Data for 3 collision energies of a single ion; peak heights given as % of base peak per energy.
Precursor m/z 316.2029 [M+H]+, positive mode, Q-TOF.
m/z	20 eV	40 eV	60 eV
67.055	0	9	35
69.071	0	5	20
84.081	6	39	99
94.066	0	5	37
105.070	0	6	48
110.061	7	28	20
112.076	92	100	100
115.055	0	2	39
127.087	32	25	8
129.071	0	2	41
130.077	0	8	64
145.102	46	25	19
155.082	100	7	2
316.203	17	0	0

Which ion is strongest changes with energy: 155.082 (C7H11N2O2+) at the low end, 112.076 (C6H10NO+) at the high end.
Formula:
C18H25N3O2
Any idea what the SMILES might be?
Cc1ccc(C2CC2NC(=O)N2CCC(C(N)=O)CC2)cc1C
